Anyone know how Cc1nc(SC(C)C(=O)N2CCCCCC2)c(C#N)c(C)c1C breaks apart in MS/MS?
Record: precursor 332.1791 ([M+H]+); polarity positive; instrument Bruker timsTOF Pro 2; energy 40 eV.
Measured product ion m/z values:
98.0969;0.15[C6H12N+]  126.1283;0.03[C8H16N+]  147.0921;0.06[C9H11N2+]  179.0643;0.03[C9H11N2S+]  205.0799;1.00[C11H13N2S+]  207.0765;0.06  233.0751;0.04[C12H13N2OS+]
Ion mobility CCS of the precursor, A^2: 183.1
